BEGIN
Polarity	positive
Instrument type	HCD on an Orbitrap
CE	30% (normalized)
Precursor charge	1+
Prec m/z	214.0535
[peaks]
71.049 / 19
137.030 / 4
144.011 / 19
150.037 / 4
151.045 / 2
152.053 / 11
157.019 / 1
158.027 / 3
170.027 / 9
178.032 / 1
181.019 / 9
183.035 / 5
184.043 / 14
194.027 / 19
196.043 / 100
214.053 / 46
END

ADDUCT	[M+H]+
NEUTRAL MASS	213.0460
PRECURSOR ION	C9H12NO3S+
FRAGMENTS	196.043 C9H10NO2S+; 184.043 C8H10NO2S+; 183.035 C8H9NO2S+; 181.019 C8H7NO2S+; 170.027 C7H8NO2S+; 152.053 C8H10NS+; 144.011 C5H6NO2S+; 71.049 C4H7O+
NEUTRAL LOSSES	H2O (water) to 196.043; CH2O (formaldehyde) to 184.043
FORMULA	C9H11NO3S
RDBE	5
GROUPS	carboxylic acid, thiazole
SMILES	Cc1nc(C2CCCO2)sc1C(=O)O
